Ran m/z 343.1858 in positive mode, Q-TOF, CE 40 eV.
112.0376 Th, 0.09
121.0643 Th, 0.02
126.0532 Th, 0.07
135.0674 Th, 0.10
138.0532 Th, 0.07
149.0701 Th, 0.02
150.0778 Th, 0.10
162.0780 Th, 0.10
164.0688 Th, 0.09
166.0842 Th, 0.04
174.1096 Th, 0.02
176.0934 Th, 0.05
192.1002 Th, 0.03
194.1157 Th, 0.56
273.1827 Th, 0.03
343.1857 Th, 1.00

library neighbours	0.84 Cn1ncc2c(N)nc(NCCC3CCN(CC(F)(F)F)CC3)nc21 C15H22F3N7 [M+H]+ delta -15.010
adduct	[M+H]+
neutral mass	342.1780
formula	C15H21F3N6
precursor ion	C15H22F3N6+
rdbe	7
smiles	Cc1nnc2ccc(NCCC3CCN(CC(F)(F)F)CC3)nn12
